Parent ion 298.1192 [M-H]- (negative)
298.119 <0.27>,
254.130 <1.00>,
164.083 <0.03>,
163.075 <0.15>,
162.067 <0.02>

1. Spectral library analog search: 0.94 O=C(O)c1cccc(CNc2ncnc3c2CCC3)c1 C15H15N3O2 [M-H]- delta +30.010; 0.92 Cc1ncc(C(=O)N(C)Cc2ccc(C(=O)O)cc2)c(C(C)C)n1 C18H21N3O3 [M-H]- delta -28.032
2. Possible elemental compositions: C11H18ClN7O (+1.1 ppm), C16H17N3O3 (-1.7 ppm), C10H18N7O2P (+1.7 ppm), C16H20ClF2N (+4.2 ppm); 29 CHNOPSFCl formulas within 10 ppm
3. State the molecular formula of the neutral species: C16H17N3O3
4. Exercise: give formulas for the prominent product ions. 254.130 C15H16N3O-
5. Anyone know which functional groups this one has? carboxylic acid, amide, benzene ring, pyrimidine
6. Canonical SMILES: Cc1ncc(C(=O)N(C)Cc2ccc(C(=O)O)cc2)c(C)n1
7. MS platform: Bruker timsTOF Pro 2
8. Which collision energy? 20 eV
9. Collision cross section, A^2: 194.5
